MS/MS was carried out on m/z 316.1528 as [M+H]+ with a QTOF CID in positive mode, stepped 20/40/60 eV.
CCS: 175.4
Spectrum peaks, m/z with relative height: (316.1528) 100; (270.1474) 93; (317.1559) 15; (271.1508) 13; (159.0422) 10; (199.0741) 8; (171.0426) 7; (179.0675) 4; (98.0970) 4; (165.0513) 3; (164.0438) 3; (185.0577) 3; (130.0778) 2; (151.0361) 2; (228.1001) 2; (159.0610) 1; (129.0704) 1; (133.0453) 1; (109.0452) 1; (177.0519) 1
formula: C16H20F3NO2
name: 2-{4-[4-(trifluoromethyl)phenyl]piperidin-1-yl}butanoic acid
smiles: CCC(C(=O)O)N1CCC(c2ccc(C(F)(F)F)cc2)CC1
